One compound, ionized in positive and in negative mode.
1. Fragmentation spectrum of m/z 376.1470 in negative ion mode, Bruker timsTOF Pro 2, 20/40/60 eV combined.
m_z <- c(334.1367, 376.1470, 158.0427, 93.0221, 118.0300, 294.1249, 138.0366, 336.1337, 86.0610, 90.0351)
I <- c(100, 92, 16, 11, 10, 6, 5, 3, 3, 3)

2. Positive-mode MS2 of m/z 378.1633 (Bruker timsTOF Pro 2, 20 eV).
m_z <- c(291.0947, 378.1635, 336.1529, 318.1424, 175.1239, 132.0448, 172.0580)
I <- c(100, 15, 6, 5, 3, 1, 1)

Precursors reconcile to 377.1543 from 376.1470 as [M-H]-, 377.1560 from 378.1633 as [M+H]+.
1. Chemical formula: C19H21F2N3O3
2. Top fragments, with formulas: from the [M-H]- precursor, 334.1367 C17H18F2N3O2-; 294.1249 C17H16N3O2-; 158.0427 C7H6F2NO-; 118.0300 C7H4NO-; 93.0221 C5H3NO-
3. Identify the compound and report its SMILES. c1ccc(NC(=O)c2ccnc(OCC(F)F)c2)c(CN(CC)C(C)=O)c1
